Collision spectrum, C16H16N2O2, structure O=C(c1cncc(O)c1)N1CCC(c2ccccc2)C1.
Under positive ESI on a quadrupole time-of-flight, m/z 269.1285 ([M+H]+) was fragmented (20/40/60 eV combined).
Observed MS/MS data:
M/Z, relative abundance
68.050, 3.5
78.034, 2.4
91.055, 10.9
94.029, 5.4
95.037, 4.0
96.045, 22.4
115.055, 2.9
116.062, 2.4
117.070, 2.7
122.024, 3.4
124.040, 65.2
128.062, 2.6
129.070, 4.7
131.086, 2.8
146.097, 10.5
269.129, 100.0
Collision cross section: 166.2
